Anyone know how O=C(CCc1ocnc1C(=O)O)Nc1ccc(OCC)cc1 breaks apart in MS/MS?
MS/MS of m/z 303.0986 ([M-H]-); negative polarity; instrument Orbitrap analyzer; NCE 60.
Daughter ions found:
LARGE (> 30 %) | 66.0344 [C4H4N-] / 68.0501 [C4H6N-] / 96.0450 [C5H6NO-] / 107.0372 [C6H5NO-] / 134.0242 [C7H4NO2-]
MEDIUM (5–30 %) | 41.0028 [C2HO-] / 69.0341 / 106.0294 [C6H4NO-]
